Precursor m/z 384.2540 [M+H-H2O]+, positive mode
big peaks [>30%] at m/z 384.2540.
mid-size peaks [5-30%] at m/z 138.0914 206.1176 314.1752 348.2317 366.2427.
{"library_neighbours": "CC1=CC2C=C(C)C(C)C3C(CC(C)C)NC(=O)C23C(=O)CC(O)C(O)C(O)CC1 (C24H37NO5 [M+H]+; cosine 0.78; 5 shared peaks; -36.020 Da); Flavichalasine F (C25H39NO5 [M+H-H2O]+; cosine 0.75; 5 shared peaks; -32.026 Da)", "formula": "C24H35NO4", "precursor_ion": "C24H34NO3+", "neutral_losses": "H2O (water) to 366.2427", "class": "Cytochalasans / Aspochalasins", "np_class": "Alkaloids; Pseudoalkaloids", "groups": "lactam, ketone, alcohol", "name": "Aspochalasin D", "smiles": "C1(O)C=CC(=O)C23C(=O)NC(CC(C)C)C2C(C)C(C)=CC3C=C(C)CCC1O", "reported_from": "Aspergillus microcysticus, Aspergillus flavipes, among others", "instrument": "Orbitrap ID-X", "collision_energy": "20% (normalized)"}
